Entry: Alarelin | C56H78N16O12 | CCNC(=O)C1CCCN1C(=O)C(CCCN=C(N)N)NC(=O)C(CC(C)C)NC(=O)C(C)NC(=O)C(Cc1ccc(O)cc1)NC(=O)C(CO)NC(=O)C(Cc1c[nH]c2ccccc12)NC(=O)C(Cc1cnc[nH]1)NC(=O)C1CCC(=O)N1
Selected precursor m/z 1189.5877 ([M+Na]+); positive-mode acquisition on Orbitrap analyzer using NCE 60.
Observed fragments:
strong (>30%): 70.065 [C4H8N+] 130.065 [C9H8N+] 136.075 [C8H10NO+] 159.091 [C10H11N2+]
medium (5-30%): 86.096 [C5H12N+] 91.054 [C7H7+]
